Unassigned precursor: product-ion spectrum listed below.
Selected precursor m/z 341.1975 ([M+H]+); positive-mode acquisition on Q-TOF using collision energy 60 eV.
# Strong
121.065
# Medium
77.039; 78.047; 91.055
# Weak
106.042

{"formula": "C19H24N4O2", "smiles": "COc1ccc(CN2CCCN(C(=O)c3cnc(C)cn3)CC2)cc1"}
